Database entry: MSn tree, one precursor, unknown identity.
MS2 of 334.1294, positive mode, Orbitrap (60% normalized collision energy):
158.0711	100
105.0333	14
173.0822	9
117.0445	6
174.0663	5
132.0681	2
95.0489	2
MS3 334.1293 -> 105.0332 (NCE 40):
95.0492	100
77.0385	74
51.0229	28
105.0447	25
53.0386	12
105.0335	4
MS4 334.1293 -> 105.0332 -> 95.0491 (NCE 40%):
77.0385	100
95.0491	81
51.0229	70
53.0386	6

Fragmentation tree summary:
C18H16N5O2+ -(C11H11N5O)-> C7H5O+
Adduct: [M+H]+. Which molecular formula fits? C18H15N5O2. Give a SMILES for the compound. Cn1cnc2cc(-c3noc(CNC(=O)c4ccccc4)n3)ccc21. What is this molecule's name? N-{[3-(1-METHYL-1H-1,3-BENZODIAZOL-5-YL)-1,2,4-OXADIAZOL-5-YL]METHYL}BENZAMIDE.
